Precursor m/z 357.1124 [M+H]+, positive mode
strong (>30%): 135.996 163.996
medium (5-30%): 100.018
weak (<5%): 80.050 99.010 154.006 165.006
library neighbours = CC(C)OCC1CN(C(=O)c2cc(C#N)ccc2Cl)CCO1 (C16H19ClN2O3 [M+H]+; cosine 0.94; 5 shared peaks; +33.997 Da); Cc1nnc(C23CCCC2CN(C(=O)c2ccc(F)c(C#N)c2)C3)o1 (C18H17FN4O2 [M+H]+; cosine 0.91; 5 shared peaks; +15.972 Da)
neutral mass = 356.1040
formula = C18H17ClN4O2
fragments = 154.006 C7H5ClNO+, 135.996 C7H3ClN+, 100.018 C7H2N+
smiles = c1cc(C(=O)N2CC3CCCC3(c3nnc(C)o3)C2)cc(C#N)c1Cl
name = 5-[(3aR,6aR)-3a-(5-methyl-1,3,4-oxadiazol-2-yl)-octahydrocyclopenta[c]pyrrole-2-carbonyl]-2-chlorobenzonitrile
instrument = Bruker timsTOF Pro 2
collision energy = 60 eV
ccs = 187.1
